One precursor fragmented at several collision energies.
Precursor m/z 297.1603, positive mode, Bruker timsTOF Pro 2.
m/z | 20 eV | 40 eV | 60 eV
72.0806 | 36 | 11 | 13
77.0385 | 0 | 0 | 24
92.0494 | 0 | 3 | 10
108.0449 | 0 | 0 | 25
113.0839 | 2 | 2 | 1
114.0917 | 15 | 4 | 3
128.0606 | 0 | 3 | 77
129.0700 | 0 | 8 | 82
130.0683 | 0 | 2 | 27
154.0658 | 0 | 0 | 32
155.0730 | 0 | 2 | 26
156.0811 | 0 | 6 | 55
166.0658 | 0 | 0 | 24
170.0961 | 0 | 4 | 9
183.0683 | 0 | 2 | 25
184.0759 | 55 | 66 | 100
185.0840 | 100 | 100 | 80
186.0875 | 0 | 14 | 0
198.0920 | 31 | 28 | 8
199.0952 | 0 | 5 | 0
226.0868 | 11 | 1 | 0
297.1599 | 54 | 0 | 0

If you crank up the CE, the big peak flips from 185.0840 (C12H11NO+) to 184.0759 (C12H10NO+).
ADDUCT	[M+H]+
FRAGMENTS	226.0868 C14H12NO2+; 198.0920 C13H12NO+; 185.0840 C12H11NO+; 184.0759 C12H10NO+; 183.0683 C12H9NO+; 166.0658 C12H8N+; 156.0811 C11H10N+; 155.0730 C11H9N+
FORMULA	C18H20N2O2
SMILES	O=C(COc1ccc(Nc2ccccc2)cc1)N1CCCC1
